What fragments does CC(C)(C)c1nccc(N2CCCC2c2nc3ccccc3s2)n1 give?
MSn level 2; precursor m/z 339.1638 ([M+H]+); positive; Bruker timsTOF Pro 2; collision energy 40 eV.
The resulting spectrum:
152.1191,11
164.1190,20
173.0302,9
188.0537,59
204.1505,23
339.1645,100
